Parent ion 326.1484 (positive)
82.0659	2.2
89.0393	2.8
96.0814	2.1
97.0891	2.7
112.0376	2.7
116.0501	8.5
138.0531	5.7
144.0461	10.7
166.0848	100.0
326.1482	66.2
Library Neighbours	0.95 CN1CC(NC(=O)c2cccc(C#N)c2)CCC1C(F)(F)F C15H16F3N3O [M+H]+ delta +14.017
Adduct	[M+H]+
Neutral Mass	325.1402
Formula	C16H18F3N3O
Rdbe	8
Smiles	CN1CC(NC(=O)c2cccc(CC#N)c2)CCC1C(F)(F)F
Instrument	Bruker timsTOF Pro 2
Collision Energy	20/40/60 eV combined
Ccs	174.7
